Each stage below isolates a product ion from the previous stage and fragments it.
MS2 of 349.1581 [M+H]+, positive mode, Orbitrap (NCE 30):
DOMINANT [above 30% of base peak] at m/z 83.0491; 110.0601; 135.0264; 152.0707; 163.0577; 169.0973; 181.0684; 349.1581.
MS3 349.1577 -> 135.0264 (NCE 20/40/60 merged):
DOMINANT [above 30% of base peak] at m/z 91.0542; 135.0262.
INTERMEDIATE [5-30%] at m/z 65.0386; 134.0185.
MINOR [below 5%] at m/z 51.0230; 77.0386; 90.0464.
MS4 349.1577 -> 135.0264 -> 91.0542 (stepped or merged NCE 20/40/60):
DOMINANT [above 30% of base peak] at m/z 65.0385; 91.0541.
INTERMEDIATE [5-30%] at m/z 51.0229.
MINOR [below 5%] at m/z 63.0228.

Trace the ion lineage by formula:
C18H25N2O3S+ -(C10H18N2O3)-> C8H7S+ -(CS)-> C7H7+
FORMULA	C18H24N2O3S
SMILES	N(CC1(c2ccsc2)CCOCC1)C(=O)CCc1c(C)noc1C
